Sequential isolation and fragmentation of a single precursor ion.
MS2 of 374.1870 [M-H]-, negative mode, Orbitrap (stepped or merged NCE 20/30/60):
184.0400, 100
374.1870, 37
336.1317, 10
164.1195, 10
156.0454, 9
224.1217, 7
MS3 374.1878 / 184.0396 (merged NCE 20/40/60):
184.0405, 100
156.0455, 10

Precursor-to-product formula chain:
C23H24N3O2-, minus C12H18N2 gives C11H6NO2-
Q: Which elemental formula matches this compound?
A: C23H25N3O2
Q: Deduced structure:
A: O=C(Cc1cc2ccccc2[nH]c1=O)N1CCN(CCc2ccccc2)CC1
